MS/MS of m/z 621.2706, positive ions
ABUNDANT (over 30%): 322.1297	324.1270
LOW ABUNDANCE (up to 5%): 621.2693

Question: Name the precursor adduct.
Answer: [2M+Na]+
Question: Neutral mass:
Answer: 299.1401
Question: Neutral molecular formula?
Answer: C14H22ClN3O2
Question: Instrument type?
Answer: Bruker timsTOF Pro 2
Question: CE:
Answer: 20 eV
Question: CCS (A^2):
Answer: 266.0
